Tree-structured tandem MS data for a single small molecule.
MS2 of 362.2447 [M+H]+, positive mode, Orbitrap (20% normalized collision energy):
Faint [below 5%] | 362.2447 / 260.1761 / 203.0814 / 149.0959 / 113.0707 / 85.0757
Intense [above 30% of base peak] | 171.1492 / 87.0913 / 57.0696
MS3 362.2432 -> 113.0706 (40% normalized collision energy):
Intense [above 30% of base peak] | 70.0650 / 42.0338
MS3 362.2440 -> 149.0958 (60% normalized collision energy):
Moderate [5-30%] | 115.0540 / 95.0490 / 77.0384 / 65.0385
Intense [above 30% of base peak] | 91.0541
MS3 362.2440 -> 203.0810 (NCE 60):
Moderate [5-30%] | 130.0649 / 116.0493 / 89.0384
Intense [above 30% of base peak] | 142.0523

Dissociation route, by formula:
C20H32N3O3+ -(C15H23NO2)-> C5H9N2O+
C20H32N3O3+ -(C10H19N3O2)-> C10H13O+
C20H32N3O3+ -(C9H21NO)-> C11H11N2O2+
{"formula": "C20H31N3O3", "smiles": "COc1cccc(CCCNC(=O)N2CCN(C(=O)C(C)(C)C)CC2)c1", "name": "4-(2,2-dimethylpropanoyl)-N-[3-(3-methoxyphenyl)propyl]piperazine-1-carboxamide"}
